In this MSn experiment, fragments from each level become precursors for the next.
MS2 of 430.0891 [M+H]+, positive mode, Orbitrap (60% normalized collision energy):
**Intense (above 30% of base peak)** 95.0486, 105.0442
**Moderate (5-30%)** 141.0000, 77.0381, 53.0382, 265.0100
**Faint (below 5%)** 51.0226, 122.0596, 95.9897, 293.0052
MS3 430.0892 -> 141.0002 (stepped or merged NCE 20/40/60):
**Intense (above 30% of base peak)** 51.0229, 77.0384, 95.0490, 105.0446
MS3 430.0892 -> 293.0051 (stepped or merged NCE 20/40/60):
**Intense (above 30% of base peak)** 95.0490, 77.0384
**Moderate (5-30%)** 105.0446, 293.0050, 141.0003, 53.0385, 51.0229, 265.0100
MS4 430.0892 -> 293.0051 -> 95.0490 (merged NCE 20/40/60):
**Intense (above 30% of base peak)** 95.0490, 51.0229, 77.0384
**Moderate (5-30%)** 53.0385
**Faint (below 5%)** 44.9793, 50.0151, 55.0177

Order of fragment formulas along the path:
C20H20N3O4S2+ -(C14H15N3O2S)-> C6H5O2S+
C20H20N3O4S2+ -(C8H11NO)-> C12H9N2O3S2+ -(C6H2N2O2S2)-> C6H7O+
Assigned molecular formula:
C20H19N3O4S2
What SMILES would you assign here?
CCOc1ccc(NC(=O)CSc2ccc(S(=O)(=O)c3ccccc3)nn2)cc1
Which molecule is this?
2-{[6-(BENZENESULFONYL)PYRIDAZIN-3-YL]SULFANYL}-N-(4-ETHOXYPHENYL)ACETAMIDE
